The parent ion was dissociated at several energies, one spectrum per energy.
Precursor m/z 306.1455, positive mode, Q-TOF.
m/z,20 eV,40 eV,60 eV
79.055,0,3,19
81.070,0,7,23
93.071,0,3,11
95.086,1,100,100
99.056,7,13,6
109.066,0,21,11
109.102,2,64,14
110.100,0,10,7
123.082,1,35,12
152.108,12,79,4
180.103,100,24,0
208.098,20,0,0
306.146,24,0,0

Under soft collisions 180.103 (C10H14NO2+) leads; under hard collisions 95.086 (C7H11+) leads.
Question: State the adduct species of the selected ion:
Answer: [M+H]+
Question: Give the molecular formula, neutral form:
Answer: C15H19N3O4
Question: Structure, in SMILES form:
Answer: Cc1cc(NC(=O)CN2C(=O)CC3(CCCCC3)C2=O)no1
